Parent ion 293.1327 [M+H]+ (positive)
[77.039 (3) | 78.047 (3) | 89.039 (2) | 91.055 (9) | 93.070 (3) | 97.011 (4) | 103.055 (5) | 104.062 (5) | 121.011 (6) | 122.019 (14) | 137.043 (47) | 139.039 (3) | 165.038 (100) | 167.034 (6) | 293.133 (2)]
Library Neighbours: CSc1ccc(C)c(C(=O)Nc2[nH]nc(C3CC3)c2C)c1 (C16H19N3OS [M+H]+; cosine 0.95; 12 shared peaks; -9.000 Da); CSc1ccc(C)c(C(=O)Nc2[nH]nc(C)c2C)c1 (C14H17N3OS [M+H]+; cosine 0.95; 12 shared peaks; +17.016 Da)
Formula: C15H20N2O2S
Smiles: CSc1ccc(C)c(C(=O)N2CCN(C(C)=O)CC2)c1
Name: 1-{4-[2-methyl-5-(methylsulfanyl)benzoyl]piperazin-1-yl}ethan-1-one
Instrument: Bruker timsTOF Pro 2
Collision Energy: 20/40/60 eV combined
Ccs: 171.4
